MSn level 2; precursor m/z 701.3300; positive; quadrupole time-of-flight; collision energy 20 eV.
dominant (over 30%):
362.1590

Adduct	[2M+Na]+
Neutral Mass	339.1695
Formula	C18H21N5O2
Precursor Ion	C36H42N10NaO4+
